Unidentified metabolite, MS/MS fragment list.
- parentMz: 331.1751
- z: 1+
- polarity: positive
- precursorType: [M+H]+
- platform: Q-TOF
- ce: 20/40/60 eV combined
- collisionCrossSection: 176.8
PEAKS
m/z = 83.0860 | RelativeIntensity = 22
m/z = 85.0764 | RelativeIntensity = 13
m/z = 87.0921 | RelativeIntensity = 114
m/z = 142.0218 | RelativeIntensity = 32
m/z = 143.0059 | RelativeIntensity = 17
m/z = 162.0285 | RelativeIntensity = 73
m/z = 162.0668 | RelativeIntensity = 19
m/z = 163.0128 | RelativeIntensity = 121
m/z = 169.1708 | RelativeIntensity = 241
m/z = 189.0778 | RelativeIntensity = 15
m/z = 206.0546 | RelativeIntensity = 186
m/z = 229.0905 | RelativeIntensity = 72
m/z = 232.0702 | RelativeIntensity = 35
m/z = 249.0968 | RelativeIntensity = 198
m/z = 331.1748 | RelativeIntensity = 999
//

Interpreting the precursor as [M+H]+ gives M = 331.1751 - 1.0073, i.e. 330.1678 Da.
Taking C15H21F3N4O from the 41 candidates at 10 ppm (+3.3 ppm error, RDBE 6).
Main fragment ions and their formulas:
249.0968 C9H12F3N4O+, loss of C6H10
229.0905 C9H11F2N4O+, loss of C6H11F
206.0546 C7H7F3N3O+, loss of C8H15N
169.1708 C10H21N2+, loss of C5HF3N2O
163.0128 C5H2F3N2O+, loss of C10H20N2
162.0285 C5H3F3N3+, loss of C10H19NO
87.0921 C4H11N2+, loss of C11H11F3N2O
Pretty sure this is c1nc(C(=O)N2CCN(C3CCCCC3)CC2)c(C(F)(F)F)[nH]1 - formula checks out as C15H21F3N4O.
